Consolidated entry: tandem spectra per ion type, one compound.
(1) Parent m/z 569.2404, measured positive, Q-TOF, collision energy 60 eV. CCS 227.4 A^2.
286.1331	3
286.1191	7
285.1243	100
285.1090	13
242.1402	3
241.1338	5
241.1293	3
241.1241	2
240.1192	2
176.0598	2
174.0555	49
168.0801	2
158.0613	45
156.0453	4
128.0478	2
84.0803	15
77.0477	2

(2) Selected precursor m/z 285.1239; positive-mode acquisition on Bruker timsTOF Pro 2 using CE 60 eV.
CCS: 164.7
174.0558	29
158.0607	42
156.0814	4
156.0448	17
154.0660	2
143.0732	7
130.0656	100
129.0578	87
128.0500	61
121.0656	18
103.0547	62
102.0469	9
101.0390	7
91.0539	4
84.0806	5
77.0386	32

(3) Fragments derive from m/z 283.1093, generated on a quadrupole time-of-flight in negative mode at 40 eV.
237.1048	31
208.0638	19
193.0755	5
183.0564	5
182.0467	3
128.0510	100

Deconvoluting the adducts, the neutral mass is 284.1166 from 569.2404 as [2M+H]+; 284.1166 from 285.1239 as [M+H]+; 284.1166 from 283.1093 as [M-H]-.
FORMULA: C16H16N2O3
FRAGMENTS: from the [M+H]+ precursor, 158.0607 C10H8NO+, 130.0656 C9H8N+, 129.0578 C9H7N+, 128.0500 C9H6N+, 77.0386 C6H5+
SMILES: O=C(O)C1CCCCN1C(=O)c1cccc2ccncc12
